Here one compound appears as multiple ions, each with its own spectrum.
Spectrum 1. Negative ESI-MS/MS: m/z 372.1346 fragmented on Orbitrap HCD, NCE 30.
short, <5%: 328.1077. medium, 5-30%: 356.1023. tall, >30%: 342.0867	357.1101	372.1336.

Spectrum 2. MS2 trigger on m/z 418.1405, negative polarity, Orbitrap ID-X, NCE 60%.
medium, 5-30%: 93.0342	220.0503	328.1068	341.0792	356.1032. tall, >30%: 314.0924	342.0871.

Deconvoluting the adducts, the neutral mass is 373.1419 from 372.1346 as [M-H]-, 373.1423 from 418.1405 as [M+HCOO]-.
FORMULA	C22H19N3O3
FRAGMENTS	from the [M+HCOO]- precursor, 356.1032 C21H14N3O3-; 342.0871 C20H12N3O3-; 314.0924 C19H12N3O2-; 93.0342 C6H5O-
CLASS	Benzenoids > Benzene and substituted derivatives > Diphenylethers
SMILES	COc1cc2ncnc(Nc3ccc(Oc4ccccc4)cc3)c2cc1OC
